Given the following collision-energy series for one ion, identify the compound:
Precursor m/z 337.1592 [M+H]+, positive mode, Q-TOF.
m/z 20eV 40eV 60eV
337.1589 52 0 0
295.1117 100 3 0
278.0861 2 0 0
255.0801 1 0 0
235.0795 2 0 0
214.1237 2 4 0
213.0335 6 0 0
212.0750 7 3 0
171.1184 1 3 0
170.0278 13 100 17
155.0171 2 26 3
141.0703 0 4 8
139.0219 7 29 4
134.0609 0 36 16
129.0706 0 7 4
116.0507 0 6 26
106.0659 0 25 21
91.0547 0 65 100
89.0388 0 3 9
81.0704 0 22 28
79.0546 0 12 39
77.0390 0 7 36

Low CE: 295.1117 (C14H19N2O3S+) most intense. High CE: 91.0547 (C7H7+) most intense.
1. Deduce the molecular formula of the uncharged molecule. C17H24N2O3S
2. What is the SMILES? CC(C)NS(=O)(=O)c1cccc(CNC(=O)C2CC=CCC2)c1
